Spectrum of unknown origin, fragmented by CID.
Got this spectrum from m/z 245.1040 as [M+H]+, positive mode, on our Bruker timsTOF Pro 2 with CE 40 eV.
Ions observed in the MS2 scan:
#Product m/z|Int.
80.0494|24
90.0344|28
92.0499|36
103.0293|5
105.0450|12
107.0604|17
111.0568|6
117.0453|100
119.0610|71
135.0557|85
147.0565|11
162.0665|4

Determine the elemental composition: C12H12N4O2. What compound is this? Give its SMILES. CCc1nc(Cn2ccc(C)c(C#N)c2=O)no1.
